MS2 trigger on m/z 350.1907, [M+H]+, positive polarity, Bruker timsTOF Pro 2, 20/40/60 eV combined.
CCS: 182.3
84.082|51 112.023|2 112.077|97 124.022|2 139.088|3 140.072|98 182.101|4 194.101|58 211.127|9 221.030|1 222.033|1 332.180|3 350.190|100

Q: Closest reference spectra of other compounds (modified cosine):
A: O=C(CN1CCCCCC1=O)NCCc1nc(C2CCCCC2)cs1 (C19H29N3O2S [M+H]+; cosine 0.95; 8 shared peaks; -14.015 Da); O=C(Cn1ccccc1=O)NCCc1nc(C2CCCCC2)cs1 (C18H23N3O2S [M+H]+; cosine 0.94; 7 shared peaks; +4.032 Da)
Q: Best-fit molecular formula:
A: C18H27N3O2S
Q: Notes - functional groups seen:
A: amide; lactam; thiazole
Q: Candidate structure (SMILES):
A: O=C(CN1CCCCC1=O)NCCc1nc(C2CCCCC2)cs1
Q: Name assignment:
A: N-[2-(4-cyclohexyl-1,3-thiazol-2-yl)ethyl]-2-(2-oxopiperidin-1-yl)acetamide
